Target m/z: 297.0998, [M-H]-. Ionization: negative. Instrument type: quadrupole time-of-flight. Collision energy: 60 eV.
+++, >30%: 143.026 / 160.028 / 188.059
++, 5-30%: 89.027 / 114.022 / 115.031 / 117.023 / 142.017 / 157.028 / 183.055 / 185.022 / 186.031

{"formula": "C15H14N4O3", "smiles": "c1cc2c(=O)n(CC)c(=O)[nH]c2cc1-c1nc(C2CC2)no1"}
